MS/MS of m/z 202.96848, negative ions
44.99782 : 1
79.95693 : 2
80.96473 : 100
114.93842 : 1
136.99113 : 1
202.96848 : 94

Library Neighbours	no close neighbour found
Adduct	[M-H]-
Neutral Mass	203.9762
Formula	C3H8O6S2
Diagnostic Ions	79.95693 = SO3 radical anion
Class	Organic acids and derivatives > Organic sulfonic acids and derivatives > Organosulfonic acids and derivatives
Smiles	O=S(=O)(O)CCCS(=O)(=O)O
Name	Eprodisate
Instrument	Orbitrap ID-X
Collision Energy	merged NCE 20/30/60
